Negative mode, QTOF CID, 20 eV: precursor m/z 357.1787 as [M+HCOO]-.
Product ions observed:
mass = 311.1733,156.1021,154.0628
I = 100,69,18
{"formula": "C14H24N4O4", "fragments": "311.1733 C14H23N4O4-, 156.1021 C8H14NO2-, 154.0628 C6H8N3O2-", "smiles": "O(C)C(=O)c1cc(NC(=O)NC(CO)CC(C)(C)C)n(C)n1"}
